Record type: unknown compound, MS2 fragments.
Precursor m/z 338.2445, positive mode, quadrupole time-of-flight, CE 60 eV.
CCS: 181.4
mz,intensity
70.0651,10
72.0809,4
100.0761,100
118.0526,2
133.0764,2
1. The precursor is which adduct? [M+H]+
2. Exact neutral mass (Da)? 337.2365
3. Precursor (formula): C18H32N3O3+
4. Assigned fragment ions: 100.0761 C5H10NO+; 72.0809 C4H10N+; 70.0651 C4H8N+
5. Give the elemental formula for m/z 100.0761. C5H10NO+
6. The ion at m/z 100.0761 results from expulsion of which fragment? C13H22N2O2
7. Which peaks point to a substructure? 100.0761 = methylene-morpholinium
8. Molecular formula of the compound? C18H31N3O3
9. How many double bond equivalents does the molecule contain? 5
10. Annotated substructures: amide, tertiary amine, piperazine, morpholine
11. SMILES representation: CC(C)C1(C)CC1C(=O)N1CCN(C(=O)CN2CCOCC2)CC1
